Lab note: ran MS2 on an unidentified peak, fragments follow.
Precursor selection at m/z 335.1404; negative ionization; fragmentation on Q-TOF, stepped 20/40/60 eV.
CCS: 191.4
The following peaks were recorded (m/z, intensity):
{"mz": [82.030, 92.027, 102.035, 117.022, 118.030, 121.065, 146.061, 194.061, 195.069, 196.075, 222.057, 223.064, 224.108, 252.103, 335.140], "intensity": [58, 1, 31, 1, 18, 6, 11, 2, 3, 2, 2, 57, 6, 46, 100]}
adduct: [M-H]-
neutral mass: 336.1474
precursor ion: C20H19N2O3-
fragments: 252.103 C16H14NO2-; 223.064 C14H9NO2-; 146.061 C9H8NO-; 102.035 C7H4N-; 82.030 C4H4NO-
formula: C20H20N2O3
rdbe: 12
groups: amide; benzene ring
smiles: CCOc1ccc(C(NC(=O)c2ocnc2C)c2ccccc2)cc1
name: N-[(4-ethoxyphenyl)(phenyl)methyl]-4-methyl-1,3-oxazole-5-carboxamide
